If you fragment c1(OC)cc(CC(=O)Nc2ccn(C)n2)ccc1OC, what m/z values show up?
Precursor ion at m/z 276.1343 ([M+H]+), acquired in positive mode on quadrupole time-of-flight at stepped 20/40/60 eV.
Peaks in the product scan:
x 77.0384 | intensity 3 | annotation C6H5+; x 79.0543 | intensity 3 | annotation C6H7+
x 90.0465 | intensity 3 | annotation C7H6+; x 91.0542 | intensity 3 | annotation C7H7+
x 98.0713 | intensity 22 | annotation C4H8N3+; x 105.0338 | intensity 3 | annotation C7H5O+
x 106.0416 | intensity 3 | annotation C5H4N3+; x 107.0493 | intensity 18 | annotation C7H7O+
x 135.0445 | intensity 4 | annotation C8H7O2+; x 151.0757 | intensity 100 | annotation C9H11O2+
x 258.1237 | intensity 3 | annotation C14H16N3O2+; x 276.1345 | intensity 21 | annotation C14H18N3O3+
